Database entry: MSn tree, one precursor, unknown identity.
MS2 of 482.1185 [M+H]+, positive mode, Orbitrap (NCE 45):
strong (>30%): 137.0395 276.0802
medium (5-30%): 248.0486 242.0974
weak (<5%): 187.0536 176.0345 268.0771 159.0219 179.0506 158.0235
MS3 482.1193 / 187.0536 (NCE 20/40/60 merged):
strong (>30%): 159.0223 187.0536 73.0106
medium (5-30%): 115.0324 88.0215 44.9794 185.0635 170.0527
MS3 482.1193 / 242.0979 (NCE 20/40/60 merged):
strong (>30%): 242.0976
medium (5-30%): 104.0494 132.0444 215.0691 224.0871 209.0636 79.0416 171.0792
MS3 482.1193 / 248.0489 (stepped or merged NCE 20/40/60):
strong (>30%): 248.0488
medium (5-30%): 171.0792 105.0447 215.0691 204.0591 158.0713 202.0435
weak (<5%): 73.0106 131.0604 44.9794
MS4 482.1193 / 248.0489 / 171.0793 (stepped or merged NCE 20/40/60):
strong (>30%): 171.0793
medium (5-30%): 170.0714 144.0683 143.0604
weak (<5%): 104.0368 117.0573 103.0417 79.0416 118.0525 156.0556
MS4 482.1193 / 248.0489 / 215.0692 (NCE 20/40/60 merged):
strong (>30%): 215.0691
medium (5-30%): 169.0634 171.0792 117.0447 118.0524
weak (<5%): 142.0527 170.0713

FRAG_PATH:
C24H21FN3O5S+, minus C17H10FNO3 gives C7H11N2O2S+
C24H21FN3O5S+, minus C9H8N2O4S gives C15H13FNO+
C24H21FN3O5S+, minus C13H11FO3 gives C11H10N3O2S+, minus HS gives C11H9N3O2+
Formula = C24H20FN3O5S
Smiles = CCOC(=O)c1sc(N2C(=O)C(=O)C(=C(O)c3ccc(C)c(F)c3)C2c2cccnc2)nc1C
